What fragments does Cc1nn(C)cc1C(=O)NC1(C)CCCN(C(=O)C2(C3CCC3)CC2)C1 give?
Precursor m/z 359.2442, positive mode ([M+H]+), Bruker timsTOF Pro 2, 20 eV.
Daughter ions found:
359.245/100 <C20H31N4O2+>|263.176/7 <C15H23N2O2+>|220.170/28 <C14H22NO+>|219.185/2 <C14H23N2+>|219.161/11 <C12H19N4+>|123.081/9 <C8H11O+>|123.056/54 <C6H7N2O+>|98.097/56 <C6H12N+>|97.076/3 <C5H9N2+>|95.086/3 <C7H11+>
Collision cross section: 186.2
